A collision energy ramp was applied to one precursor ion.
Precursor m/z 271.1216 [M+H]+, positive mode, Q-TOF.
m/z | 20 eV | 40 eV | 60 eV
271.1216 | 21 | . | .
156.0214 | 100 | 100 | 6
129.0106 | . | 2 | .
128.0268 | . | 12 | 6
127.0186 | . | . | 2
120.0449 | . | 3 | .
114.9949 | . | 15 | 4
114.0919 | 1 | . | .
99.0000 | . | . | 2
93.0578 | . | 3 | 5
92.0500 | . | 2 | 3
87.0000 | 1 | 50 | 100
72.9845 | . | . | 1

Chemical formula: C13H19ClN2O2. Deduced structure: COc1ncc(CN2CCC(O)CC2C)cc1Cl.
